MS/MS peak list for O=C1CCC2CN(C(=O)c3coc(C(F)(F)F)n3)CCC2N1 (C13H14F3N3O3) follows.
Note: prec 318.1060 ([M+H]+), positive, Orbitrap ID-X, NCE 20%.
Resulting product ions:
# m/z, intensité, attribution
93.0696, 41, C7H9+
112.0751, 27, C6H10NO+
137.1068, 50, C8H13N2+
138.0909, 42, C8H12NO+
259.0683, 105, C11H10F3N2O2+
300.0951, 26, C13H13F3N3O2+
301.0795, 100, C13H12F3N2O3+
318.1059, 1000, C13H15F3N3O3+
